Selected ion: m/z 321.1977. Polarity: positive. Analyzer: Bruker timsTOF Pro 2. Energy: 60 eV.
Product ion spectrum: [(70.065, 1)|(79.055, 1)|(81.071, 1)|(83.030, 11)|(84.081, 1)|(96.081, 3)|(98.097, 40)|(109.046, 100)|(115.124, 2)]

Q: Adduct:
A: [M+H]+
Q: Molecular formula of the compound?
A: C18H25FN2O2
Q: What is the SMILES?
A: CC(C)C(=O)NCC1CCCN(C(=O)Cc2cccc(F)c2)C1
